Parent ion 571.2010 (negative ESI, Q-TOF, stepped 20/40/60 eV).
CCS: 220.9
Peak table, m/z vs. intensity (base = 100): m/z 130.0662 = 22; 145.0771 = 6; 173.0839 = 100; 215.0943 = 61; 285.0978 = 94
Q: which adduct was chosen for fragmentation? [2M-H]-. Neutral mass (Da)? 286.1041. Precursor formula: C24H25F6N8O2-. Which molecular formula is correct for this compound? C12H13F3N4O. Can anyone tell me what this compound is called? 1,1,1-trifluoro-3-{5-[(4-methylphenyl)methyl]-2H-1,2,3,4-tetrazol-2-yl}propan-2-ol. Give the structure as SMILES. Cc1ccc(Cc2nnn(CC(O)C(F)(F)F)n2)cc1.
